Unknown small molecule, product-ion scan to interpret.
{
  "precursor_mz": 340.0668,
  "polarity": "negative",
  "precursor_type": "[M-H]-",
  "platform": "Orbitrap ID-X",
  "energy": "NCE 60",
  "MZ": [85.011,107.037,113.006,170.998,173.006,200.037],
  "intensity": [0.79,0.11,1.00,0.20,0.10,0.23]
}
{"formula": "C15H19NO4S2", "smiles": "c1coc(CSCCNS(=O)(=O)c2ccc(OCC)cc2)c1", "name": "4-Ethoxy-N-[2-(furan-2-ylmethylsulfanyl)-ethyl]-benzenesulfonamide"}
